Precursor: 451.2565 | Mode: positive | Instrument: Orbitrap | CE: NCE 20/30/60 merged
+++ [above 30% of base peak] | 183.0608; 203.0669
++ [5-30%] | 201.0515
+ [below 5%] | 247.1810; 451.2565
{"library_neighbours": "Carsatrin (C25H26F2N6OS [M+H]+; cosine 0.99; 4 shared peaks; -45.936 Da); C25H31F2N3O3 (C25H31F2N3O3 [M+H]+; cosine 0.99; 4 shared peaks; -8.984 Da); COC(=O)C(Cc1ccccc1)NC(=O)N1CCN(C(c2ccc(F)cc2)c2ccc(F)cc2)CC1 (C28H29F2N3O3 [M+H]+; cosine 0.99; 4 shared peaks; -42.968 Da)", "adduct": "[M+H]+", "neutral_mass": "450.2483", "candidate_formulas": "C15H34N10O4S (+1.6 ppm), C28H32F2N2O (+2.1 ppm), C28H35FN2S (-2.8 ppm), C20H36F2N4O3S (+3.6 ppm); 58 CHNOPSFCl formulas within 5 ppm", "formula": "C28H32F2N2O", "fragments": "247.1810 C15H23N2O+, 203.0669 C13H9F2+, 201.0515 C13H7F2+, 183.0608 C13H8F+", "groups": "tertiary amine; benzene ring; piperazine; aryl fluoride", "name": "Vanoxerine", "smiles": "Fc1ccc(C(OCCN2CCN(CCCc3ccccc3)CC2)c2ccc(F)cc2)cc1"}
